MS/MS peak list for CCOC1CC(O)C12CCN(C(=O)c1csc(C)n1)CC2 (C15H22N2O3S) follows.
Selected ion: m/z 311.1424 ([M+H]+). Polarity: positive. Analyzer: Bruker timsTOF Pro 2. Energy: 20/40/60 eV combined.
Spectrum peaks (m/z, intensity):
m=84.975 h=3.5 | m=98.006 h=12.6 C4H4NS+ | m=105.070 h=4.7 C8H9+ | m=122.097 h=3.0 C8H12N+ | m=126.001 h=100.0 C5H4NOS+ | m=143.028 h=3.3 C5H7N2OS+ | m=155.028 h=6.3 C6H7N2OS+ | m=247.090 h=6.2 C13H15N2OS+ | m=265.101 h=7.9 C13H17N2O2S+ | m=293.132 h=3.1 C15H21N2O2S+ | m=311.143 h=63.3 C15H23N2O3S+
